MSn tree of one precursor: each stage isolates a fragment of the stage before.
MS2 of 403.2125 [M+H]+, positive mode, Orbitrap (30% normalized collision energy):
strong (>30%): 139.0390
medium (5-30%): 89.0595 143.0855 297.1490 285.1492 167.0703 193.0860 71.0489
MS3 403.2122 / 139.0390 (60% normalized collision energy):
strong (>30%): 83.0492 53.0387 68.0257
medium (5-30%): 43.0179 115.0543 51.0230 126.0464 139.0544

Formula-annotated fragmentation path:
C23H31O6+, minus C16H24O3 gives C7H7O3+
FORMULA	C23H30O6
CLASS	Pyrans / Pyranones and derivatives
SMILES	COc1cc(C=CC=CC=CC(C)=CC2(C)OC(C)C(C)(O)C2O)oc(=O)c1C
